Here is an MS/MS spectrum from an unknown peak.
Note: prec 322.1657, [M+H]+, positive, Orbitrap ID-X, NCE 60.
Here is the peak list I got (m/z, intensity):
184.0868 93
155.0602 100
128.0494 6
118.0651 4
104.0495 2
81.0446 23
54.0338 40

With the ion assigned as [M+H]+, the free molecule has mass 322.1657 - 1.0073 = 321.1584.
11 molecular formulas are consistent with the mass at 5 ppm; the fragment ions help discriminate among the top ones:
C10H23N7O3S +0.4 ppm, 58%
C10H20F5N5O -1.2 ppm, 35%
C18H19N5O -1.7 ppm, 100%
C13H19F4N5 +2.4 ppm, 26%
C10H21ClFN9 -2.6 ppm, 58%
Formula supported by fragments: C18H19N5O, -1.7 ppm, RDBE 12.
Annotated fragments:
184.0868 C11H10N3+, loss of C7H10N2O
155.0602 C10H7N2+, loss of C8H13N3O
81.0446 C4H5N2+, loss of C14H15N3O
54.0338 C3H4N+, loss of C15H16N4O
Match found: C18H19N5O / COC1(c2ccnn2C)CN(c2ccnc(-c3ccccc3)n2)C1
